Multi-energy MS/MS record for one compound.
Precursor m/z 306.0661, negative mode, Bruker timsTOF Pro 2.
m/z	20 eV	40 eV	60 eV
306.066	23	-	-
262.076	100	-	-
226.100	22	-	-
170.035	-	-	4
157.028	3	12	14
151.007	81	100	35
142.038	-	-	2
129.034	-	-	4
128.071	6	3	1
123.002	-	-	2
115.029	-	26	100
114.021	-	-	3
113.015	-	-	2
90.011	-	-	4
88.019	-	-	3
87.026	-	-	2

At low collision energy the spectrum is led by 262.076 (C13H13ClN3O-); at high energy, 115.029 (C7H3N2-) takes over.
1. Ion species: [M-H]-
2. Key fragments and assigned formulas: 262.076 C13H13ClN3O-, 226.100 C13H12N3O-, 151.007 C7H4ClN2-, 115.029 C7H3N2-
3. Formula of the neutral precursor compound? C14H14ClN3O3
4. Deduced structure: c1ccc(Cl)c2c(C(=O)N3CCCC3CC(=O)O)cnn12
